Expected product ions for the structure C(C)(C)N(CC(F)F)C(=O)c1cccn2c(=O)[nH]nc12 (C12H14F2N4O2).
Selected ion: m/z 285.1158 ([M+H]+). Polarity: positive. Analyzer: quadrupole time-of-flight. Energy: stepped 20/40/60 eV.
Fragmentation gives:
# S [> 30 %]
243.0698,162.0299
# M [5–30 %]
285.1163,225.0584,205.0526,134.0354,106.0405,106.0293,91.0297,78.0344
# W [≤ 5 %]
180.0410,149.0513,132.0559,107.0256,79.0326
